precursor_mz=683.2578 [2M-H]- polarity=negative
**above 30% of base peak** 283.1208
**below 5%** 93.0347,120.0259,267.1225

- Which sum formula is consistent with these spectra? C17H18N4O4
- Assign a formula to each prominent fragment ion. 283.1208 C15H15N4O2-; 93.0347 C6H5O-
- Structural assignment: O=C(O)COc1ccc(C(=O)Nc2cncnc2N2CCCC2)cc1
- MS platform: Bruker timsTOF Pro 2
- Energy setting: 60 eV
- CCS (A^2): 246.9
